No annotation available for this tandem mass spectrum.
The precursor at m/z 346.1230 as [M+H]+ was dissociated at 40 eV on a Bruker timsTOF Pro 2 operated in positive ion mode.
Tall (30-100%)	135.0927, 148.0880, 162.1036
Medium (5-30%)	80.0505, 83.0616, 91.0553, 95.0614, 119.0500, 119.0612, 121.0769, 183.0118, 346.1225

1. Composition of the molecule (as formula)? C17H19N3O3S
2. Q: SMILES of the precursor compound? Cn1nccc1C1=CCN(S(=O)(=O)c2cccc3c2OCC3)CC1
